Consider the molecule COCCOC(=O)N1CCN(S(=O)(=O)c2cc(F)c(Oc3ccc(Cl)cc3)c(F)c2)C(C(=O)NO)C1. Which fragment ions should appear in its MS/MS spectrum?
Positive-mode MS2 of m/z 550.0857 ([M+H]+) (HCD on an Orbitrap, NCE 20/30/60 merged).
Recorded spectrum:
59.0489 (12, C3H7O+), 81.0443 (8, C4H5N2+), 83.0600 (27, C4H7N2+), 84.0678 (18, C4H8N2+), 143.0688 (100, C5H9N3O2+), 155.0812 (8, C7H11N2O2+), 186.1000 (15, C8H14N2O3+), 239.0072 (17, C12H6ClF2O+)
